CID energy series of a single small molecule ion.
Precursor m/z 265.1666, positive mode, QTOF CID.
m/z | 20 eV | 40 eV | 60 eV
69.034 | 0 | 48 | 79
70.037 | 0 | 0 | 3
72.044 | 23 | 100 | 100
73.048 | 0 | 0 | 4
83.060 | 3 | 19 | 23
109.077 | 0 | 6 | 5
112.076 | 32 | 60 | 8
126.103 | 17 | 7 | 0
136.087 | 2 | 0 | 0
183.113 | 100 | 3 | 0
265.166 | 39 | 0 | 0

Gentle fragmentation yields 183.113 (C9H15N2O2+) as the main ion, while stronger fragmentation makes 72.044 (C3H6NO+) the main ion.
1. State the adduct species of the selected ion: [M+H]+
2. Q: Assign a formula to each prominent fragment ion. 183.113 C9H15N2O2+, 126.103 C6H12N3+, 112.076 C6H10NO+, 83.060 C4H7N2+, 72.044 C3H6NO+, 69.034 C4H5O+
3. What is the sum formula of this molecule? C13H20N4O2
4. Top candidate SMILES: Cc1cnn(CCNC(=O)C2CC(C)CC(=O)N2)c1
